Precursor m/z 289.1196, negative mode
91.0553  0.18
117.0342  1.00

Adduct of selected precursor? [M-H]-. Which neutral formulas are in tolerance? C15H18N2O4 (+0.8 ppm), C13H23O5P (-4.9 ppm), C13H23FN2S2 (-6.2 ppm); 27 CHNOPSFCl formulas within 10 ppm. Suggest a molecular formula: C15H18N2O4. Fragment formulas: 117.0342 C8H5O-; 91.0553 C7H7-. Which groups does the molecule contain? carboxylic acid, amide, lactam, benzene ring, piperazine. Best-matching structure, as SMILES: CC1(C)C(=O)NCCN1C(=O)Cc1cccc(C(=O)O)c1. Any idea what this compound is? 3-[2-(2,2-dimethyl-3-oxopiperazin-1-yl)-2-oxoethyl]benzoic acid. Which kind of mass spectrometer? Bruker timsTOF Pro 2. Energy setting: 60 eV. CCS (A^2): 175.8.
